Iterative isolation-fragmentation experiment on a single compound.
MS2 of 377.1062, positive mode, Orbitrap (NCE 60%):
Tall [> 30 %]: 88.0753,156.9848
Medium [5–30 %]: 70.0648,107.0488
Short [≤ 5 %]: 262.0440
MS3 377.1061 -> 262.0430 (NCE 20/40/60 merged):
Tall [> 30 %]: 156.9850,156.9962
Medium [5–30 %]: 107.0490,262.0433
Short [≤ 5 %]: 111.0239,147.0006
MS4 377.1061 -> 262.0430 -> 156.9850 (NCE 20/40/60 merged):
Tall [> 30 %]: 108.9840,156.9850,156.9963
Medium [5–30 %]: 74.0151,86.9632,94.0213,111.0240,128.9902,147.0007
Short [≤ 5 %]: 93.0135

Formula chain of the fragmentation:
C19H19ClFN2O3+ -(C5H9NO2)-> C14H10ClFNO+ -(C7H7N)-> C7H3ClFO+
Which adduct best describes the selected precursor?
[M+H]+
Best-fit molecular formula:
C19H18ClFN2O3
Structure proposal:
O=C(Nc1ccc(CC(=O)N2CCOCC2)cc1)c1ccc(F)cc1Cl
